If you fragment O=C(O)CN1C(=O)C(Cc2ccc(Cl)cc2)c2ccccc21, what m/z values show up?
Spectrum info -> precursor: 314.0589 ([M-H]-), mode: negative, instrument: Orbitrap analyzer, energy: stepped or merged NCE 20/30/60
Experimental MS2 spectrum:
111.0001  28, 125.0157  22, 130.0652  31, 131.0370  24, 132.0449  110, 144.0447  550, 145.0531  65, 270.0685  1000, 314.0579  316
